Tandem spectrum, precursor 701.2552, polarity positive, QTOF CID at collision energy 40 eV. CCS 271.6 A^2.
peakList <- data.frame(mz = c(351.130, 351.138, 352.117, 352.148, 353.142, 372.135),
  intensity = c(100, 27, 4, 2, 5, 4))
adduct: [2M+H]+
formula: C18H17F3N2O2
